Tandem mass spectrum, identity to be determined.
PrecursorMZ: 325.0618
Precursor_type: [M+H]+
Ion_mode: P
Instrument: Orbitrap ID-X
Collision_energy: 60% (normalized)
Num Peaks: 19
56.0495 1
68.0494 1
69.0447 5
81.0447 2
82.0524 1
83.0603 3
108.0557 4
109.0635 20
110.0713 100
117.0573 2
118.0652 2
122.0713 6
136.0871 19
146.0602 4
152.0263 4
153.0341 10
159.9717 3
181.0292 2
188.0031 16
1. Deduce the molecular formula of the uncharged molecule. C14H14Cl2N4O
2. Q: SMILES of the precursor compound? CC(C(=O)Nc1cc(Cl)ccc1Cl)N1CCn2ccnc21
